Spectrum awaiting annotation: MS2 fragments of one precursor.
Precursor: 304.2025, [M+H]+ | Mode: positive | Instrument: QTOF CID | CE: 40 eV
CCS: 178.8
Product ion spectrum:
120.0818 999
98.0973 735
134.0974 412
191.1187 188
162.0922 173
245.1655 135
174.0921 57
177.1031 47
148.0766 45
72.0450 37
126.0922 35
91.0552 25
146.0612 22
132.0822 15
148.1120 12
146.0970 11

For [M+H]+ the neutral molecule weighs 304.2025 - 1.0073 = 303.1952.
Within 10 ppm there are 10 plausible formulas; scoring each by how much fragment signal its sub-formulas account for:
C10H25N9S -0.5 ppm, 74%
C17H25N3O2 +1.8 ppm, 100%
C12H26ClN7 +4.6 ppm, 48%
C10H22FN9O +6.9 ppm, 90%
C15H24F3N3 +9.9 ppm, 74%
Most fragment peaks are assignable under C17H25N3O2, so it is kept (+1.8 ppm, RDBE 7).
Here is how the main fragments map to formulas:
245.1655 C15H21N2O+, loss of C2H5NO
191.1187 C11H15N2O+, loss of C6H11NO
174.0921 C11H12NO+, loss of C6H14N2O
162.0922 C10H12NO+, loss of C7H14N2O
134.0974 C9H12N+, loss of C8H14N2O2
120.0818 C8H10N+, loss of C9H16N2O2
98.0973 C6H12N+, loss of C11H14N2O2
Candidate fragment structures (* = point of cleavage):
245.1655 *CN(CC(=O)NC1CCCC1)c1cccc(C)c1
191.1187 *CN(CCC(N)=O)c1cccc(C)c1
Hence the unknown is C(N)(=O)CCN(CC(=O)NC1CCCC1)c1cccc(C)c1, corresponding to C17H25N3O2.
